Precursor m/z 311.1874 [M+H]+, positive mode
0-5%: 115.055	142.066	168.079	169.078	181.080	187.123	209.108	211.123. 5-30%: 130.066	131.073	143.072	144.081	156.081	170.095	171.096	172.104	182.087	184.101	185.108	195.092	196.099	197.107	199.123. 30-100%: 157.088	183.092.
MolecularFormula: C18H22N4O
Report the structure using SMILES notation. C1CN(c2c(CC)c(C)nc3ccccc23)CC2CNC(=O)N12
MS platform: Bruker timsTOF Pro 2
Which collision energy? 60 eV
Collision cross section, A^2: 176.1
